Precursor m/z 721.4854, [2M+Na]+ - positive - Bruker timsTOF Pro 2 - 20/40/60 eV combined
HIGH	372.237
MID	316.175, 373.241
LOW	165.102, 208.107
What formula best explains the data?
C18H31N5O2
Proposed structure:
CNC(=O)C1CCCN(C(=O)NC(C)c2cn(C(C)(C)C)nc2C)C1
Library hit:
N1-[1-(1-tert-butyl-3-methyl-1H-pyrazol-4-yl)ethyl]-N3-methylpiperidine-1,3-dicarboxamide
